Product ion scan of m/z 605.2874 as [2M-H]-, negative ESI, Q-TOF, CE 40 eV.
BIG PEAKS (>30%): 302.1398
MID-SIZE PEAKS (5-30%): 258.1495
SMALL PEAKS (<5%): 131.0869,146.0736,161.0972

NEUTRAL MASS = 303.1471
FORMULA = C17H21NO4
SMILES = COc1cc(C2(C(=O)N3CCC(C(=O)O)C3)CC2)ccc1C
